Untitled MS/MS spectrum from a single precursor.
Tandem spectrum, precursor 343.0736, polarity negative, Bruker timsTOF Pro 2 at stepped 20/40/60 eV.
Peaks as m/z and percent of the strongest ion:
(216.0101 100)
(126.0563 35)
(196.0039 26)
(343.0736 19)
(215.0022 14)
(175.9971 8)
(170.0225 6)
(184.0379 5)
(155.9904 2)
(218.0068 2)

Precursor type [M-H]-; M(neutral) = 343.0736 + 1.0073 = 344.0809 Da.
Formula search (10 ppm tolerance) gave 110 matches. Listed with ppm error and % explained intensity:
C17H13FN2O5 +0.1 ppm, 98%
C15H15F3N2O2S +0.7 ppm, 99%
C10H13FN8O3S -1.9 ppm, 100%
Coverage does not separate C15H15F3N2O2S from C10H13FN8O3S; the formula is C15H15F3N2O2S (+0.7 ppm, RDBE 8).
With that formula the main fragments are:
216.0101 C9H5F3NS-, loss of C6H9NO2
215.0022 C9H4F3NS-, loss of C6H10NO2
196.0039 C9H4F2NS-, loss of C6H10FNO2
175.9971 C9H3FNS-, loss of C6H11F2NO2
126.0563 C6H8NO2-, loss of C9H6F3NS
Solution: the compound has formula C15H15F3N2O2S and SMILES Cc1c(C(=O)NCC2(O)CCC2)sc2nc(C(F)(F)F)ccc12.
